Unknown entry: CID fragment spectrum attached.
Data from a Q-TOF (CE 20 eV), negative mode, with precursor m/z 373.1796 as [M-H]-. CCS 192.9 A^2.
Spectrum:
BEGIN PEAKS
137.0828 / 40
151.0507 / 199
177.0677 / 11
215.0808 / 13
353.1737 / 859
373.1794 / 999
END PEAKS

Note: [M-H]- assumed; M = 373.1796 + 1.0073 = 374.1869 Da.
The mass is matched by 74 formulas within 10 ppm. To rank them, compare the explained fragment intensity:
C18H23FN6O2 +0.6 ppm, 100%
C13H23F5N6O +4.1 ppm, 100%
C13H26F4N6S -1.9 ppm, 99%
Fragment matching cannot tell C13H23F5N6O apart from C18H23FN6O2; the correct formula is C18H23FN6O2 (+0.6 ppm, RDBE 10).
Assign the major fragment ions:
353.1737 C18H21N6O2-, loss of hydrogen fluoride (FH)
151.0507 C7H7N2O2-, loss of C11H15FN4
137.0828 C6H9N4-, loss of C12H13FN2O2
Bond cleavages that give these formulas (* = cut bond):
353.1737 *C1CC(CN(C)C(=O)c2ncccc2O)N(c2ccnc(N(C)C)n2)C1
151.0507 *N(C)C(=O)c1ncccc1O
137.0828 *N(*)c1ccnc(N(C)C)n1
In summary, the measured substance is CN(CC1CC(F)CN1c1ccnc(N(C)C)n1)C(=O)c1ncccc1O, of composition C18H23FN6O2.
